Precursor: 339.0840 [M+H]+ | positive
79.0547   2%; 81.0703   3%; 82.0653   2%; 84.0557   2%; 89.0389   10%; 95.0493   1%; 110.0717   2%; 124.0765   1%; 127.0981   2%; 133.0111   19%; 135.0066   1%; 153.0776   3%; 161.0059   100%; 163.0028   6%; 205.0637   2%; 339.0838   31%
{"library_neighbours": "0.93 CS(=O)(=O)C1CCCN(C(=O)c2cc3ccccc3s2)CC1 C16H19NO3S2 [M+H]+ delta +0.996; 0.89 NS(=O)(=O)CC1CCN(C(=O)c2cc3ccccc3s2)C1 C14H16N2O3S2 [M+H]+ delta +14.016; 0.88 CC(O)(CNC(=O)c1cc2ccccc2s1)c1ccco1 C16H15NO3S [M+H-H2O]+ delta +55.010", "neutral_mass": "338.0759", "formula": "C15H18N2O3S2", "smiles": "NS(=O)(=O)CC1CCN(C(=O)c2cc3ccccc3s2)CC1", "instrument": "Bruker timsTOF Pro 2", "collision_energy": "stepped 20/40/60 eV", "ccs": "178.8"}
